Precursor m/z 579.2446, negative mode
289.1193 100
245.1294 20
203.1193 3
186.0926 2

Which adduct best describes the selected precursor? [2M-H]-
What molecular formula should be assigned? C15H18N2O4
Resolved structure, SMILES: O=C(C)NC1CCCN(C(=O)c2ccc(C(=O)O)cc2)C1
Which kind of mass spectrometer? Bruker timsTOF Pro 2
CE: 40 eV
Collision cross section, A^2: 234.4
